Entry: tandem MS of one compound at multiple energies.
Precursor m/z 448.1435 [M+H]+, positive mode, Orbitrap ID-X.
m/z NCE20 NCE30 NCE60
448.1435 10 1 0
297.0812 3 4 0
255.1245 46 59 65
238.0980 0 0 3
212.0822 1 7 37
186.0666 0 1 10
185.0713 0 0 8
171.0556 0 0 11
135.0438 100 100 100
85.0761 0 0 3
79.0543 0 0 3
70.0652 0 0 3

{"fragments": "255.1245 C14H15N4O+; 212.0822 C12H10N3O+; 171.0556 C10H7N2O+; 135.0438 C8H7O2+", "formula": "C23H21N5O3S", "class": "Organoheterocyclic compounds > Diazinanes > Piperazines", "smiles": "S=C(NCc1ccc2c(c1)OCO2)N1CCN(c2ncnc3c2oc2ccccc23)CC1", "name": "Amuvatinib"}
